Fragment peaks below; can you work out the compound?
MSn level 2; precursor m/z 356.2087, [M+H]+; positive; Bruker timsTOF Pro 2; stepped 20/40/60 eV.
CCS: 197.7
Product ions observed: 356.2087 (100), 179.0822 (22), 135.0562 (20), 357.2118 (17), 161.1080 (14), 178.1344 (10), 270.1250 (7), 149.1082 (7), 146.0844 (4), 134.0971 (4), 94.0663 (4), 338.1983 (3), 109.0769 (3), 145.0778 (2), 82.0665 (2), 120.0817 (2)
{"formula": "C19H25N5O2", "smiles": "CC1Cc2c(C(=O)N3CCc4nc(C(C)C)ncc4C3)n[nH]c2C(C)O1"}
